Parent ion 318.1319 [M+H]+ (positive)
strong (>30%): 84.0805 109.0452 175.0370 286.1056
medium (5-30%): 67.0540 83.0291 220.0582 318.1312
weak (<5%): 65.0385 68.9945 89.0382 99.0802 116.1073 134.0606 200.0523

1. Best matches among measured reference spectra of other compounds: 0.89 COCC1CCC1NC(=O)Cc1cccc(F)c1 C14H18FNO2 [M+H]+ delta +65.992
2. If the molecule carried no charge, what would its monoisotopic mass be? 317.1239
3. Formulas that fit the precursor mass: C15H18F3NO3 (+2.4 ppm), C17H19NO5 (-5.4 ppm), C13H15F4N5 (-5.5 ppm), C11H25Cl2N3O3 (-8.4 ppm); 46 CHNOPSFCl formulas within 10 ppm
4. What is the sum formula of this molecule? C15H18F3NO3
5. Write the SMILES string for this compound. c1(CC(=O)NC2CCC2COC)cccc(OC(F)(F)F)c1
6. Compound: N-[(1R,2S)-2-(methoxymethyl)cyclobutyl]-2-[3-(trifluoromethoxy)phenyl]acetamide
7. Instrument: Bruker timsTOF Pro 2
8. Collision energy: 20/40/60 eV combined
9. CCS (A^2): 167.1
